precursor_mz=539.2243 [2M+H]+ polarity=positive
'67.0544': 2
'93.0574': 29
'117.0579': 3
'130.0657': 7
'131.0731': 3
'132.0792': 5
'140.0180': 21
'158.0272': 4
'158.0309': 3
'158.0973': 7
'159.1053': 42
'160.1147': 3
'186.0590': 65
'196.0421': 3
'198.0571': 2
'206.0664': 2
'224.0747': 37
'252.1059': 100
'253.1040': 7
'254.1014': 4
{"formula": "C13H19NO3S", "groups": "sulfone, alcohol, aniline nitrogen, benzene ring", "smiles": "c1(NC2CCCC2O)ccc(S(=O)(=O)CC)cc1", "instrument": "Bruker timsTOF Pro 2", "collision_energy": "60 eV", "ccs": "226.8"}
